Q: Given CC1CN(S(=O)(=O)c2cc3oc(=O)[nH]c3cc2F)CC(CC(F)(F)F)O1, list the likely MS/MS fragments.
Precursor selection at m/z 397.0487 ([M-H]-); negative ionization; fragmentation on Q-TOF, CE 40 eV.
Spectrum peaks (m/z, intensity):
**BIG PEAKS, over 30%** 397.0506 [C14H13F4N2O5S-] / 151.0075
**MID-SIZE PEAKS, 5 to 30%** 214.9695 [C7H2FNO4S-] / 167.0021
Collision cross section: 183.5
